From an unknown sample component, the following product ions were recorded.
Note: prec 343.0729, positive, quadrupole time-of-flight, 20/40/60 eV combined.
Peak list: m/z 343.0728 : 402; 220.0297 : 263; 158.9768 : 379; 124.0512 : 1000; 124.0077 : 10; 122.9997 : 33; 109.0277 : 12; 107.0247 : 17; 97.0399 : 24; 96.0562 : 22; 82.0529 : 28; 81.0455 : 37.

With [M+H]+ as the ion type, we get M = 343.0729 - 1.0073 = 342.0656.
Accurate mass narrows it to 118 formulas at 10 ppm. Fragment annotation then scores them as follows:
C9H13ClF2N6O4 +0.4 ppm, 100%
C14H16Cl2N4O2 +1.7 ppm, 100%
C13H10N8O2S +2.6 ppm, 100%
Tied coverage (C14H16Cl2N4O2 / C13H10N8O2S). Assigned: C14H16Cl2N4O2 | +1.7 ppm | RDBE 8
Sub-formulas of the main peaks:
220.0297 C9H12Cl2NO+, loss of C5H5N3O
158.9768 C7H5Cl2+, loss of C7H12N4O2
124.0512 C5H6N3O+, loss of C9H11Cl2NO
122.9997 C7H4Cl+, loss of C7H13ClN4O2
81.0455 C4H5N2+, loss of C10H12Cl2N2O2
Annotation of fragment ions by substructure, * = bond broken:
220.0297 *N(CCO)Cc1ccc(Cl)c(Cl)c1
158.9768 *Cc1ccc(Cl)c(Cl)c1
124.0512 *C(=O)Nc1cnn(C)c1
81.0455 *c1cnn(C)c1
Top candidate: 1-[(3,4-dichlorophenyl)methyl]-1-(2-hydroxyethyl)-3-(1-methyl-1H-pyrazol-4-yl)urea, C14H16Cl2N4O2, SMILES Cn1cc(NC(=O)N(CCO)Cc2ccc(Cl)c(Cl)c2)cn1
